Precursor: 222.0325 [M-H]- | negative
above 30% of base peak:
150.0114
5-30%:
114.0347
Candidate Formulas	C10H10NO3P (-0.2 ppm), C11H10ClNO2 (-1.0 ppm), C9H6FN3O3 (+2.0 ppm); 6 CHNOPSFCl formulas within 5 ppm
Formula	C11H10ClNO2
Name	3-(6-chloro-1H-indol-1-yl)propanoic acid
Smiles	O=C(O)CCn1ccc2ccc(Cl)cc21
Instrument	Orbitrap ID-X
Collision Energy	60% (normalized)
